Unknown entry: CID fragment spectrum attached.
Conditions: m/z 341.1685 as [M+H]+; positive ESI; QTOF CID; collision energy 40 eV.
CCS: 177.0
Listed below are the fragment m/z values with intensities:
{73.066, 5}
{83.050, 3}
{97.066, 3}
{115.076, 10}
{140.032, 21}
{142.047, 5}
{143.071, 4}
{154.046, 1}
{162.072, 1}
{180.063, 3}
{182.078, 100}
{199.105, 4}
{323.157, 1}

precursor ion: C17H23F2N2O3+
fragments: 182.078 C10H10F2N+; 142.047 C7H6F2N+; 140.032 C7H4F2N+; 115.076 C6H11O2+; 73.066 C4H9O+
formula: C17H22F2N2O3
groups: carboxylic acid; amide; aniline nitrogen; benzene ring; pyrrolidine; aryl fluoride
smiles: CC(C)(CC(=O)O)CC(=O)NC1CCN(c2ccc(F)cc2F)C1
